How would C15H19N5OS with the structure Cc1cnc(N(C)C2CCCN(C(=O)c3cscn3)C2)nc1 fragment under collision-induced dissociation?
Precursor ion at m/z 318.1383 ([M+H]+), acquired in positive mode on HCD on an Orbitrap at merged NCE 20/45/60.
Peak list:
```
67.054|5%
68.024|4%
96.055|3%
105.033|18%
111.985|54%
124.087|6%
129.995|96%
141.012|16%
148.087|6%
163.086|9%
191.081|8%
195.059|29%
233.140|13%
318.139|100%
```
